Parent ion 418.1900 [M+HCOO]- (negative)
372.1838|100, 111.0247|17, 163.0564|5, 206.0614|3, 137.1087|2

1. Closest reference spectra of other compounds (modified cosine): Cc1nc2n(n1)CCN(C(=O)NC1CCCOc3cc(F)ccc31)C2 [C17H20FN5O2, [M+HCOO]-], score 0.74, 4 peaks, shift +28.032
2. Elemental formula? C19H24FN5O2
3. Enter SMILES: O=C(NC1CCCOc2c(F)cccc21)N1CCCC(Cn2ccnn2)C1
4. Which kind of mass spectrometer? Bruker timsTOF Pro 2
5. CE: 20/40/60 eV combined
6. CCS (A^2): 210.0
